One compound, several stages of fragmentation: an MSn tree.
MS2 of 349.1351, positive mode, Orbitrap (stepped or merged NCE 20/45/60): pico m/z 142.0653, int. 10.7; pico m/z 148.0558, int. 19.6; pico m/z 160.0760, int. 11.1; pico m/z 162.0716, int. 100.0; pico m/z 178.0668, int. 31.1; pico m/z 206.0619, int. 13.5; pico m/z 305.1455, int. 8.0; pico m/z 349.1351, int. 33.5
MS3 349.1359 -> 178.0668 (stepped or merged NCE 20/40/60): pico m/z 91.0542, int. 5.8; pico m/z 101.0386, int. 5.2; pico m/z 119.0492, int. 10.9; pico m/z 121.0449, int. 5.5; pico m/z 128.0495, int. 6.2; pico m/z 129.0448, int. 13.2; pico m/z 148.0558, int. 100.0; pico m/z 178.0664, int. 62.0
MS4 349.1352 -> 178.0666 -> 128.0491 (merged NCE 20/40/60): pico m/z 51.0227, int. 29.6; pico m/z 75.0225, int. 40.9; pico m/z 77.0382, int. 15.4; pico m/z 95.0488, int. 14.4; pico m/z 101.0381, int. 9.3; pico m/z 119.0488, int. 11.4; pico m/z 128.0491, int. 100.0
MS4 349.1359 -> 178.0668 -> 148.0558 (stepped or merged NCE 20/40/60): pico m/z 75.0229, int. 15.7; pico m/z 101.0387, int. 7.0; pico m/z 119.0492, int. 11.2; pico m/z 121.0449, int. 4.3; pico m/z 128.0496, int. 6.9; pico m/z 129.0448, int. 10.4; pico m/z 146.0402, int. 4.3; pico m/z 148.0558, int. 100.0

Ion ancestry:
C21H18FN2O2+ -(C11H9NO)-> C10H9FNO+ -(CH3FO)-> C9H6N+
C21H18FN2O2+ -(C11H9NO)-> C10H9FNO+ -(CH2O)-> C9H7FN+
- Give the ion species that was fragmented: [M+H]+
- Best-fit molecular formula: C21H17FN2O2
- SMILES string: Cc1c(Cc2ccc3ccccc3n2)c2cc(F)ccc2n1CC(=O)O
